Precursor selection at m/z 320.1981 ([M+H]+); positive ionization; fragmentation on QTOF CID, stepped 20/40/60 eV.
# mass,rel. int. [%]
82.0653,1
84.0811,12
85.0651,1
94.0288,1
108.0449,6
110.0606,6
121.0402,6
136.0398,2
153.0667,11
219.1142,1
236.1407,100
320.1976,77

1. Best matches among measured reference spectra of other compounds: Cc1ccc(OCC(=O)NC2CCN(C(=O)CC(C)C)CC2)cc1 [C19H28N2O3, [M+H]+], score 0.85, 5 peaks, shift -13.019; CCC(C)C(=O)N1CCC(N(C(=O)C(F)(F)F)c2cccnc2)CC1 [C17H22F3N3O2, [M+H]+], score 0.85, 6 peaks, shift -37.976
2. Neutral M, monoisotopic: 319.1896
3. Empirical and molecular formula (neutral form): C17H25N3O3
4. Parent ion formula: C17H26N3O3+
5. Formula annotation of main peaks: 236.1407 C12H18N3O2+, 153.0667 C7H9N2O2+, 121.0402 C6H5N2O+, 110.0606 C6H8NO+, 108.0449 C6H6NO+, 84.0811 C5H10N+
6. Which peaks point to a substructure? 84.0811 = tetrahydropyridinium (piperidine type)
7. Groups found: amide, pyridine, piperidine
8. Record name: 1-methyl-N-[1-(3-methylbutanoyl)piperidin-4-yl]-6-oxo-1,6-dihydropyridine-2-carboxamide
9. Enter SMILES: CC(C)CC(=O)N1CCC(NC(=O)c2cccc(=O)n2C)CC1
